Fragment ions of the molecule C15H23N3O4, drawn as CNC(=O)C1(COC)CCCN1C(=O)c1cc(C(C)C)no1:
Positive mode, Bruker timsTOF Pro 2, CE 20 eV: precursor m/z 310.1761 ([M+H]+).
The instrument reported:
251.140 100 C13H19N2O3+
278.151 28 C14H20N3O3+
279.146 8
114.092 5 C6H12NO+
168.066 3 C8H10NO3+
209.092 2 C10H13N2O3+
